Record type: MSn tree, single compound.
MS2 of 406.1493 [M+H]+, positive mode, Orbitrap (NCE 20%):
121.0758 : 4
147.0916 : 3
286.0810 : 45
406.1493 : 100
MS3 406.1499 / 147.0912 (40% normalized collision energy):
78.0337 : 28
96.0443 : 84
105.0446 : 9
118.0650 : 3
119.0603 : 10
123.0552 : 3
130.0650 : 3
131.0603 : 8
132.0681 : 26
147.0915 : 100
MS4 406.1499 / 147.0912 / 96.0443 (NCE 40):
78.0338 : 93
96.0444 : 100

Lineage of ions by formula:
C22H21FN5S+, minus C13H10FN3S gives C9H11N2+
What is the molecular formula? C22H20FN5S. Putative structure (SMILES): Cc1sc2ncnc(N3CCN(c4ccccn4)CC3)c2c1-c1ccc(F)cc1.
